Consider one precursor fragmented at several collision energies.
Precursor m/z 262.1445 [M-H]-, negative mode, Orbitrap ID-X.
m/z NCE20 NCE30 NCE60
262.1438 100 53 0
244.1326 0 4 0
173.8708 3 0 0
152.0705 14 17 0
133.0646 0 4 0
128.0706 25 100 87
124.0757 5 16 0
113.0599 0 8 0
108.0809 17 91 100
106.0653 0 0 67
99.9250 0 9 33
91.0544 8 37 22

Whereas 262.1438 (C15H20NO3-) is the most intense fragment under gentle conditions, 108.0809 (C7H10N-) prevails under harsh ones.
What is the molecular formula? C15H21NO3
Proposed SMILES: O=C(O)C1(NC(CO)Cc2ccccc2)CCCC1
